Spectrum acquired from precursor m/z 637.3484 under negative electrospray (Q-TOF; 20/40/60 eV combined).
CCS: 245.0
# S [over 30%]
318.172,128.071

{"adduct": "[2M-H]-", "formula": "C18H25NO4", "fragments": "318.172 C18H24NO4-, 128.071 C6H10NO2-", "smiles": "CC(C)COc1ccc(CC(=O)N2CCC(C)(C(=O)O)C2)cc1"}
